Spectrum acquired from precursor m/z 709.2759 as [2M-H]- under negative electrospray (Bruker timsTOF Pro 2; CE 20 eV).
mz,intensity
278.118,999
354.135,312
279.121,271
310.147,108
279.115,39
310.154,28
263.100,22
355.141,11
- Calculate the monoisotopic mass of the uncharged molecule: 355.1420
- Formula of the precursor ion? C40H41N2O10-
- Identify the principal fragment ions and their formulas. 354.135 C20H20NO5-; 310.147 C19H20NO3-; 278.118 C18H16NO2-
- Propose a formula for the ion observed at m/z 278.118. C18H16NO2-
- What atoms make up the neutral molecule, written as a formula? C20H21NO5
- Degree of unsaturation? 11
- Which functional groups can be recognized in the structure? carboxylic acid, amide, methoxy, benzene ring
- Translate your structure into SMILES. COc1cccc(OC)c1CC(=O)N1CCc2ccccc2C1C(=O)O
- Chemical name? 2-[2-(2,6-dimethoxyphenyl)acetyl]-1,2,3,4-tetrahydroisoquinoline-1-carboxylic acid
